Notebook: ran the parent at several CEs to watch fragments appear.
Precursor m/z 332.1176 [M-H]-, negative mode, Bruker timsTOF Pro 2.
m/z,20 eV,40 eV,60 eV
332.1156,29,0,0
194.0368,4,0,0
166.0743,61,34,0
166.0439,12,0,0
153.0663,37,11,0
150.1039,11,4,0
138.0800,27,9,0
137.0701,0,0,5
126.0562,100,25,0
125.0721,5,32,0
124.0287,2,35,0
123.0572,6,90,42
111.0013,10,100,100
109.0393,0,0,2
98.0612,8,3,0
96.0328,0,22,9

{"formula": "C17H20ClN3O2", "name": "2-(4-chlorophenyl)-N-[3-methyl-5-(propan-2-yl)-1,2-oxazol-4-yl]azetidine-1-carboxamide", "smiles": "Cc1noc(C(C)C)c1NC(=O)N1CCC1c1ccc(Cl)cc1"}
